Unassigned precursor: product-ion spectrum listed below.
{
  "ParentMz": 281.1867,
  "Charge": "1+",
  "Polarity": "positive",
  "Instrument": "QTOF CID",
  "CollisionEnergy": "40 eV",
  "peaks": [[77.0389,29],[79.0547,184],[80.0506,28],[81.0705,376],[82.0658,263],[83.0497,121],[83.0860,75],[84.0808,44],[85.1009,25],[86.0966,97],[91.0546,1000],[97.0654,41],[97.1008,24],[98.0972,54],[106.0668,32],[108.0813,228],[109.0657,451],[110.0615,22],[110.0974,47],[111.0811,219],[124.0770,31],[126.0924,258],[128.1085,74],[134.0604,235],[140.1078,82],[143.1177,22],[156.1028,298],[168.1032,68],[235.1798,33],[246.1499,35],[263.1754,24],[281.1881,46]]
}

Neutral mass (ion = [M+H]+): 281.1867 - 1.0073 = 280.1794 Da.
My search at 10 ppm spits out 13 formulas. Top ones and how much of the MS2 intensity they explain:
C15H24N2O3 +2.6 ppm, 99%
C13H21FN6 -6.2 ppm, 88%
C9H25N6O2P +6.3 ppm, 54%
C8H21FN8O2 +8.1 ppm, 51%
Result: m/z 156.1028 explained (C8H14NO2+, C15H24N2O3); not explained (C13H21FN6).
Consensus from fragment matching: C15H24N2O3 (+2.6 ppm error, RDBE 5).
Major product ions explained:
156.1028 C8H14NO2+, loss of C7H11NO
134.0604 C8H8NO+, loss of C7H17NO2
126.0924 C7H12NO+, loss of C8H13NO2
109.0657 C7H9O+, loss of C8H16N2O2
91.0546 C7H7+, loss of C8H18N2O3
82.0658 C5H8N+, loss of C10H17NO3
81.0705 C6H9+, loss of C9H16N2O3
Verdict: 3,3-diethyl-1-[(7-oxoazepan-4-yl)methyl]pyrrolidine-2,5-dione, formula C15H24N2O3, SMILES CCC1(CC)CC(=O)N(CC2CCNC(=O)CC2)C1=O.
